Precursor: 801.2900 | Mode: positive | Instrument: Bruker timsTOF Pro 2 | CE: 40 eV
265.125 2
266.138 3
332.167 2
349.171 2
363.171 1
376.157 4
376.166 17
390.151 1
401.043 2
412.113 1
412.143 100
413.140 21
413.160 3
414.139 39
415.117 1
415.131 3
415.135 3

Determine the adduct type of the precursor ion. [2M+Na]+
Based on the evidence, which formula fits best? C20H24ClN3O3
